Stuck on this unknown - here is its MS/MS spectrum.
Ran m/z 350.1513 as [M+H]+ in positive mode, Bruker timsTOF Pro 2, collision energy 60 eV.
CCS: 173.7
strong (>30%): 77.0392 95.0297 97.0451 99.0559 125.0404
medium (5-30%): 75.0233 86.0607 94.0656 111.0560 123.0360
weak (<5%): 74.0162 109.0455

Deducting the [M+H]+ adduct from the precursor gives 350.1513 - 1.0073 = 349.1440 Da.
Of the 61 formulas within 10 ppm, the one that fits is C17H20FN3O4 (+0.7 ppm, RDBE 9).
Subformula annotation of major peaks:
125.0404 C7H6FO+, loss of C10H15N3O3
99.0559 C4H7N2O+, loss of C13H14FNO3
97.0451 C6H6F+, loss of C11H15N3O4
95.0297 C6H4F+, loss of C11H17N3O4
75.0233 C6H3+, loss of C11H18FN3O4
Which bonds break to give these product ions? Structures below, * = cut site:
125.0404 *COc1ccccc1F
99.0559 *Oc1cnn(C)c1
97.0451 *c1ccccc1F
95.0297 *c1ccccc1F
What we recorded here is 3-(2-fluorophenoxy)-N-[(3S,4S)-4-[(1-methyl-1H-pyrazol-4-yl)oxy]oxolan-3-yl]propanamide, with formula C17H20FN3O4 and SMILES Cn1cc(OC2COCC2NC(=O)CCOc2ccccc2F)cn1.
